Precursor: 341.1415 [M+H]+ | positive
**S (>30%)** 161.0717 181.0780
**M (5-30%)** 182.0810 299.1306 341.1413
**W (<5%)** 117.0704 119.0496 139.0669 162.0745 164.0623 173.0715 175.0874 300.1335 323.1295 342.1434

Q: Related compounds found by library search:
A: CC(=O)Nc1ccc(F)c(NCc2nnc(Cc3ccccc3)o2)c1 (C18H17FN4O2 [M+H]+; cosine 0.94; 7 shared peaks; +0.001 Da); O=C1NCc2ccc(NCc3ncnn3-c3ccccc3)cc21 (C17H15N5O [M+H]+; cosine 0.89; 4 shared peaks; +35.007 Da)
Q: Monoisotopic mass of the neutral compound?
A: 340.1336
Q: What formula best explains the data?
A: C18H17FN4O2
Q: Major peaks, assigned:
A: 323.1295 C18H16FN4O+, 299.1306 C16H16FN4O+, 181.0780 C9H10FN2O+, 173.0715 C10H9N2O+
Q: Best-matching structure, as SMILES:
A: CC(=O)Nc1ccc(F)c(NCc2nnc(-c3ccccc3C)o2)c1
Q: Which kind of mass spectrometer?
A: Bruker timsTOF Pro 2
Q: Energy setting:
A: 20 eV
Q: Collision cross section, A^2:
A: 178.3
